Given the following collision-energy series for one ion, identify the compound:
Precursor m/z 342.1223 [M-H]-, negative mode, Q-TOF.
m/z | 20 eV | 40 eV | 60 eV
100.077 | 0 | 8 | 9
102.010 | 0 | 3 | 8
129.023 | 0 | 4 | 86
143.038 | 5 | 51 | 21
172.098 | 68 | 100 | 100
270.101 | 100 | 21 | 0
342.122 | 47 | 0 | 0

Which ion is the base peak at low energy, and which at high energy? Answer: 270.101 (C12H17ClN3O2-) and 172.098 (C8H14NO3-), respectively.
1. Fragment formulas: 270.101 C12H17ClN3O2-, 172.098 C8H14NO3-, 143.038 C6H8ClN2-, 129.023 C5H6ClN2-
2. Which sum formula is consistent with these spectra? C15H22ClN3O4
3. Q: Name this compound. 3-[2-(4-chloro-3,5-dimethyl-1H-pyrazol-1-yl)-N-(oxan-4-yl)acetamido]propanoic acid
4. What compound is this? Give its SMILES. Cc1nn(CC(=O)N(CCC(=O)O)C2CCOCC2)c(C)c1Cl
